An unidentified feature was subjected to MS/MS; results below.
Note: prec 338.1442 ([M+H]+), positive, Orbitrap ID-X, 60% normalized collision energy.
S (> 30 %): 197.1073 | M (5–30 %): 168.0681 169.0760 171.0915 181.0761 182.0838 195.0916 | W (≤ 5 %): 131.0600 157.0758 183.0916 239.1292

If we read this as [M+H]+, the neutral should be 338.1442 - 1.0073 = 337.1369 Da.
Candidates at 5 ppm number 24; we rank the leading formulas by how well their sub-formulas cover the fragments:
C15H20FN5OS -1.0 ppm, 100%
C18H19N5S +2.4 ppm, 100%
C16H21FN3O2P +4.1 ppm, 98%
C17H24ClN3S -3.0 ppm, 89%
C17H21ClFN3O +3.6 ppm, 89%
Parsimony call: C18H19N5S (+2.4 ppm, RDBE 12) beats C15H20FN5OS, which covers the fragments equally but needs more heteroatom kinds.
Fragment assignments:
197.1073 C13H13N2+, loss of C5H7N3S
195.0916 C13H11N2+, loss of C5H9N3S
182.0838 C12H10N2+, loss of C6H10N3S
181.0761 C12H9N2+, loss of C6H11N3S
171.0915 C11H11N2+, loss of C7H9N3S
169.0760 C11H9N2+, loss of C7H11N3S
168.0681 C11H8N2+, loss of C7H12N3S
Substructures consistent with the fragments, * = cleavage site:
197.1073 *CCC(CC*)c1ccc2cccnc2n1
195.0916 *CCC(CC*)c1ccc2cccnc2n1
Our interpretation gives 2-[1-(5-cyclopropyl-1,3,4-thiadiazol-2-yl)piperidin-4-yl]-1,8-naphthyridine (C18H19N5S): c1cnc2nc(C3CCN(c4nnc(C5CC5)s4)CC3)ccc2c1
Exact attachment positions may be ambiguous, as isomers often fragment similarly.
